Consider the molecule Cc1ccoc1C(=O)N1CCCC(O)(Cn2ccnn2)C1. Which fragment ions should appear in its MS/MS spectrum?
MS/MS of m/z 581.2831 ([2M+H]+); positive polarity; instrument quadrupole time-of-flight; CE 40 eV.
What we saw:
peak_mz:
96.082, 109.028, 204.101, 209.104, 222.112, 291.145
RelativeIntensity:
12, 66, 41, 8, 8, 100
